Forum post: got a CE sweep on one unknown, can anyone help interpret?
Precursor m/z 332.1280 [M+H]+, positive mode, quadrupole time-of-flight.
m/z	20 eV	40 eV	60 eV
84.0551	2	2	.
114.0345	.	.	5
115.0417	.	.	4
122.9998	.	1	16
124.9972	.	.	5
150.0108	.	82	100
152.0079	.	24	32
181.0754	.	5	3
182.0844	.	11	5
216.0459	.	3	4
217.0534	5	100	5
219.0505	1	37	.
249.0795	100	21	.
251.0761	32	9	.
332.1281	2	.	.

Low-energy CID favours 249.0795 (C13H14ClN2O+), whereas high-energy CID favours 150.0108 (C8H5ClN+).
Top-ranked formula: C16H18ClN5O
Annotated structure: COC1CC(c2nncn2C)N(Cc2ccc(Cl)cc2C#N)C1
